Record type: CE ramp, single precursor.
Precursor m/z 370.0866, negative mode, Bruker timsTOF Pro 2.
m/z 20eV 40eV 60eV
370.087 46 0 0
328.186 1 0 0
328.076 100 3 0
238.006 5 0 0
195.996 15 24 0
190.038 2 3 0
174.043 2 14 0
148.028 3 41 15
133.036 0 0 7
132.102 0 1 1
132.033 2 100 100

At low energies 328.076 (C16H14N3O3S-) dominates the spectrum; 132.033 (C7H4N2O-) does so at high energies.
adduct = [M-H]-
formula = C18H17N3O4S
smiles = O=C1CC(=O)Nc2cc(S(=O)(=O)N3CCCc4ccccc43)ccc2N1
